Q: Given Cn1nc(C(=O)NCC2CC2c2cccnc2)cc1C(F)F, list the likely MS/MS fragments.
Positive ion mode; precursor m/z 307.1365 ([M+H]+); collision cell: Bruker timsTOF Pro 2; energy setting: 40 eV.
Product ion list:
strong (>30%): 117.0578 130.0656 132.0813 159.0371
medium (5-30%): 115.0544 120.0813
weak (<5%): 103.0544 105.0699
CCS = 175.7
